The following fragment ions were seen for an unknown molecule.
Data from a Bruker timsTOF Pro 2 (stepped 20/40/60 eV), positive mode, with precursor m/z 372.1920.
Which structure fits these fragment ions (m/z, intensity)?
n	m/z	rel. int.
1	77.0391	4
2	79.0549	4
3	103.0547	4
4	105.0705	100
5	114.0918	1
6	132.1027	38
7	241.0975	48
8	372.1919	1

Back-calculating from [M+H]+, 372.1920 - 1.0073 yields a neutral mass of 371.1847 Da.
We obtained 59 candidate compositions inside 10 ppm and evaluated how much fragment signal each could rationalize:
C20H25N3O4 +0.6 ppm, 100%
C15H26ClN7O2 +2.9 ppm, 100%
C14H26N7O3P +3.4 ppm, 100%
Equal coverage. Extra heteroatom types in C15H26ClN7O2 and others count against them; C20H25N3O4 stands (+0.6 ppm, RDBE 10).
My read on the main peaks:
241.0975 C14H13N2O2+, loss of C6H13NO2
132.1027 C6H14NO2+, loss of C14H12N2O2
105.0705 C8H9+, loss of C12H17N3O4
79.0549 C6H7+, loss of C14H19N3O4
77.0391 C6H5+, loss of C14H21N3O4; phenyl
Fragment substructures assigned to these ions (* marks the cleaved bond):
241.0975 *C(=O)Nc1cccn(Cc2ccc(C)cc2)c1=O
132.1027 *N1CC(C)OC(CO)C1
105.0705 *Cc1ccc(C)cc1
79.0549 *c1ccc(*)cc1
All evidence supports C20H25N3O4 with the connectivity Cc1ccc(Cn2cccc(NC(=O)N3CC(C)OC(CO)C3)c2=O)cc1.
